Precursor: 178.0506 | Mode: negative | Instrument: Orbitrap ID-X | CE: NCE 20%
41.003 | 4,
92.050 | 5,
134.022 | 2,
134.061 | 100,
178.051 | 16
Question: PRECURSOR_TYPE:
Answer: [M-H]-
Question: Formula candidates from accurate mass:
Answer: C7H11F2NS (-0.8 ppm), C9H9NO3 (-2.0 ppm), C4H10ClN5O (+2.7 ppm)
Question: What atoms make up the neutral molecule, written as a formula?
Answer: C9H9NO3
Question: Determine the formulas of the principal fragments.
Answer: 134.061 C8H8NO-, 92.050 C6H6N-, 41.003 C2HO-
Question: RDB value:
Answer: 6
Question: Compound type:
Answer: Benzenoids / Benzene and substituted derivatives
Question: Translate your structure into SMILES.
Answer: CC(=O)Nc1ccc(C(=O)O)cc1
Question: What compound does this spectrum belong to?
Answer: 4-Acetamidobenzoic acid
